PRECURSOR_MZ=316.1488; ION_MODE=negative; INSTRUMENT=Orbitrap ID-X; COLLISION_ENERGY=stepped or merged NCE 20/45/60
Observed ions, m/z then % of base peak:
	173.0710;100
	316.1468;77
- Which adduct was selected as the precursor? [M-H]-
- Formula: C17H23N3OS
- Can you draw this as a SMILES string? CCCCCCc1nnc(NC(=O)CCc2ccccc2)s1
